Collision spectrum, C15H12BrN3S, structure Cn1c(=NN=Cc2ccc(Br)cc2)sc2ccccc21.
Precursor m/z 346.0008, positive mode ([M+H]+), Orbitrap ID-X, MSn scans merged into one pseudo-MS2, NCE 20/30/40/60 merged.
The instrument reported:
above 30% of base peak: [136.0215 164.0402 [C8H8N2S+] 346.0004 [C15H13BrN3S+]]
5-30%: [65.0385 109.0106 121.0105 122.0183 163.0324 [C8H7N2S+]]
